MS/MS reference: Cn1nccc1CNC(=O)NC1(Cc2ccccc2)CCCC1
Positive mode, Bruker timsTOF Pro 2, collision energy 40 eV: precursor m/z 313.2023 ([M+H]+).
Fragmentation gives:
Peak m/z	83.0607	91.0548	95.0611	117.0710	138.0670
Intensity	0.36	0.27	0.69	0.02	1.00
Collision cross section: 177.7
